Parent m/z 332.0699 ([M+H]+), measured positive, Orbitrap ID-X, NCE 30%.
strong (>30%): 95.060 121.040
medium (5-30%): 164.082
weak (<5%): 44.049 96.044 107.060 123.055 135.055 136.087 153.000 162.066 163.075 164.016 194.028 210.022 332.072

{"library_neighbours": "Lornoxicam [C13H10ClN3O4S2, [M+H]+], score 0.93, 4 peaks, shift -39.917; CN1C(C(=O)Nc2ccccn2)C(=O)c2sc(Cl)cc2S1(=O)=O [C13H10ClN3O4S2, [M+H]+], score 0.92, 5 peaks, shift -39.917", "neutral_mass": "331.0627", "formula": "C15H13N3O4S", "rdbe": "11"}
